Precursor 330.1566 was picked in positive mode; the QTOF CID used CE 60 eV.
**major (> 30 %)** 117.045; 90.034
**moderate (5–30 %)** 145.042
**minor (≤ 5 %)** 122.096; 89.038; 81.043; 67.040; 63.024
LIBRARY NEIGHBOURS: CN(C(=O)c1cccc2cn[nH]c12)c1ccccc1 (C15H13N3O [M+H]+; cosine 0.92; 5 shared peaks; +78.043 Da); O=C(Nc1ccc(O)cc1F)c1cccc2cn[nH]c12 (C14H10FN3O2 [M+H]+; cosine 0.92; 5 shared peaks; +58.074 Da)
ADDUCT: [M+H]+
FORMULA: C16H19N5O3
SMILES: O=C(O)CCC1CCCCN1C(=O)c1cccc(-n2cnnn2)c1
NAME: 3-{1-[3-(1H-1,2,3,4-tetrazol-1-yl)benzoyl]piperidin-2-yl}propanoic acid
